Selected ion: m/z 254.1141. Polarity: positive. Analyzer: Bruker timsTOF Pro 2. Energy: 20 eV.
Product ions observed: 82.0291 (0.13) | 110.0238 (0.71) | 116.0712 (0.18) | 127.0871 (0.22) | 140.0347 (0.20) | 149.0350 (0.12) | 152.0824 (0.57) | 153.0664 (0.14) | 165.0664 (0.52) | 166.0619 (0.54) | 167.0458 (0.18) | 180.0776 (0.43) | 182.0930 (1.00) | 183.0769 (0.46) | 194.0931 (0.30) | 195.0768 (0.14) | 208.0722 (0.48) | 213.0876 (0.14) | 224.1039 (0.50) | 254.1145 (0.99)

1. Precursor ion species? [M+H]+
2. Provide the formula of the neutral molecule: C11H15N3O4
3. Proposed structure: COCc1nocc1C(=O)NC1CN(C(C)=O)C1
